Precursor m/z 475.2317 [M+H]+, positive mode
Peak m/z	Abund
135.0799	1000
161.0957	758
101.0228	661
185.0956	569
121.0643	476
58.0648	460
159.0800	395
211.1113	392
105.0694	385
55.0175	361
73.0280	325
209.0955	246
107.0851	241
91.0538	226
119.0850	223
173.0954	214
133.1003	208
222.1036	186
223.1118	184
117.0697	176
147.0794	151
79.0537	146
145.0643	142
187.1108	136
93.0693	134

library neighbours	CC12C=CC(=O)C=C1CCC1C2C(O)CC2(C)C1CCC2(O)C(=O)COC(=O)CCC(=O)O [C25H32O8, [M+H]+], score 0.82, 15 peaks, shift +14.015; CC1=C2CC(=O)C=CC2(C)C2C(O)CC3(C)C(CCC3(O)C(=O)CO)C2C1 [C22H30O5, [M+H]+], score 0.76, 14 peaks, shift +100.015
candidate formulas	C19H37ClF2N4O3S (+0.3 ppm), C15H36ClN8O5P (+2.0 ppm), C26H34O8 (-2.0 ppm); 98 CHNOPSFCl formulas within 5 ppm
formula	C26H34O8
groups	carboxylic acid, ester, ketone, alcohol, steroid-type tetracycle
name	Methylprednisolone hemisuccinate
smiles	CC1CC2C(C(O)CC3(C)C2CCC3(O)C(=O)COC(=O)CCC(=O)O)C2(C)C=CC(=O)C=C12
instrument	Orbitrap ID-X
collision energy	60% (normalized)
